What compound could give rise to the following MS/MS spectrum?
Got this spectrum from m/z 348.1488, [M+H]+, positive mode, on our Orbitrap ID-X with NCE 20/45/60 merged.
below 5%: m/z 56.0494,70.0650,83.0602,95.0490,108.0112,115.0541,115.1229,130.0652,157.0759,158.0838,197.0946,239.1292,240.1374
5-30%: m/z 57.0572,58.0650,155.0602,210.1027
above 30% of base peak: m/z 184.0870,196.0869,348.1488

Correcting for [M+H]+, the parent compound comes out at 348.1488 - 1.0073 = 347.1415 Da.
Neutral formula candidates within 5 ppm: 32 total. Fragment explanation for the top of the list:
C16H21N5O2S -0.2 ppm, 100%
C14H15F2N9 -0.9 ppm, 99%
C24H17N3 -2.1 ppm, 94%
C18H22ClN3O2 +4.2 ppm, 96%
C17H22N3O3P +4.7 ppm, 96%
Candidates C16H21N5O2S and C14H15F2N9 explain the spectrum equally; C16H21N5O2S is correct (-0.2 ppm, RDBE 9).
Annotated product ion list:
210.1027 C13H12N3+, loss of C3H10N2O2S
197.0946 C12H11N3+, loss of C4H11N2O2S
196.0869 C12H10N3+, loss of C4H12N2O2S
184.0870 C11H10N3+, loss of C5H12N2O2S
155.0602 C10H7N2+, loss of C6H15N3O2S
58.0650 C3H8N+, loss of C13H14N4O2S
57.0572 C3H7N+, loss of C13H15N4O2S
With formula C16H21N5O2S, the structure that explains the spectrum is c1ccccc1-c1ccc(N2CC(N(C)S(=O)(=O)N(C)C)C2)nn1.
